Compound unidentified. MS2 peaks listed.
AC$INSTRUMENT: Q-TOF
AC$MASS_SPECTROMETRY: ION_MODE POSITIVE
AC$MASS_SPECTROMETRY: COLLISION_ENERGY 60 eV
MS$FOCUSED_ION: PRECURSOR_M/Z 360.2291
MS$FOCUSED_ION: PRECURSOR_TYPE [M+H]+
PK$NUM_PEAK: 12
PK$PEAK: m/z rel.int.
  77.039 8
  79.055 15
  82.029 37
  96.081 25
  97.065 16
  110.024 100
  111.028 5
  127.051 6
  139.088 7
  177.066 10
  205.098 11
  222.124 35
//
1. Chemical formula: C20H29N3O3
2. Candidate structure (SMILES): CC1(C)C(CC(=O)N2CC3CCC(C2)N3C(=O)c2ocnc2C)C1(C)C
